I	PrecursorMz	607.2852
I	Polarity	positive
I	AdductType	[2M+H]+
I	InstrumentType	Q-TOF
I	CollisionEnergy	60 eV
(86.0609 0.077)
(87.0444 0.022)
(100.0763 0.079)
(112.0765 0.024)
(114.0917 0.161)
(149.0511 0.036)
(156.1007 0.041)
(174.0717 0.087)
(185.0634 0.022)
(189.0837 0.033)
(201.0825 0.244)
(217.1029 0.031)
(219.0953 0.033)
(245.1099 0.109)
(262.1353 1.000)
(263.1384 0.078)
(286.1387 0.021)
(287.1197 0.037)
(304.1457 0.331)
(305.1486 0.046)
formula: C16H18FN3O2
diagnostic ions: 100.0763 = methylene-morpholinium
rdbe: 9
smiles: c1(N2CCC3OCCN(C(C)=O)C3C2)ccc(F)cc1C#N
